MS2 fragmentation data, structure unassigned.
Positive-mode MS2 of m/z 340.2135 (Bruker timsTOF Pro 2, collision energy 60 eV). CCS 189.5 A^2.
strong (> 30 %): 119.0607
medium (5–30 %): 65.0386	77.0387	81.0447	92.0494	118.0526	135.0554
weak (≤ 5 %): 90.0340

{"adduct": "[M+H]+", "neutral_mass": "339.2059", "precursor_ion": "C19H26N5O+", "fragments": "135.0554 C7H7N2O+, 119.0607 C7H7N2+, 118.0526 C7H6N2+, 92.0494 C6H6N+, 81.0447 C4H5N2+", "formula": "C19H25N5O", "rdbe": "10", "groups": "amide, pyrazole, alkyne", "smiles": "C1(c2cc(C(=O)N(C)Cc3cnn(CC#C)c3)nn2C(C)(C)C)CC1", "name": "1-tert-butyl-5-cyclopropyl-N-methyl-N-{[1-(prop-2-yn-1-yl)-1H-pyrazol-4-yl]methyl}-1H-pyrazole-3-carboxamide"}
